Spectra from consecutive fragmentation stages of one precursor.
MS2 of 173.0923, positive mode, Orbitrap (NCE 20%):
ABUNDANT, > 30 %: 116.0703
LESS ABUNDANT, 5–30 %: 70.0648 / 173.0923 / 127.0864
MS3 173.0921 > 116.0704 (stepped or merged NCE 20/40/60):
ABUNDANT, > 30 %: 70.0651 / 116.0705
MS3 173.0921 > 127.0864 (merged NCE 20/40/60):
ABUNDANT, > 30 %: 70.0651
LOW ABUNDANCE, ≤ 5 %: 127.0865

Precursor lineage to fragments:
C7H13N2O3+ -(C2H3NO)-> C5H10NO2+
C7H13N2O3+ -(CH2O2)-> C6H11N2O+
ADDUCT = [M+H]+
FORMULA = C7H12N2O3
SMILES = NCC(=O)N1CCCC1C(=O)O
NAME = Glycyl-L-proline
REPORTED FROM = Homo sapiens
